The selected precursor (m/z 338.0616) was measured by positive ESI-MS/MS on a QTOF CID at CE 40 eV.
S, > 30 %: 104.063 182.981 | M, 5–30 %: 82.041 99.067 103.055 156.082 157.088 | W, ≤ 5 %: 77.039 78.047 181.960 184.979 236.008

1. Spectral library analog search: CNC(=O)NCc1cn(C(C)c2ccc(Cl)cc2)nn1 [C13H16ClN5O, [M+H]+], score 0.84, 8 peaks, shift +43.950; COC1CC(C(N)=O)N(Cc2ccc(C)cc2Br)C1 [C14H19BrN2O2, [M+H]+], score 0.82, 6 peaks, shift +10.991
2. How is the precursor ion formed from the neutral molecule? [M+H]+
3. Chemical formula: C13H16BrN5O
4. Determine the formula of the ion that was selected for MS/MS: C13H17BrN5O+
5. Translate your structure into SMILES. CNC(=O)NCc1cn(C(C)c2ccccc2Br)nn1
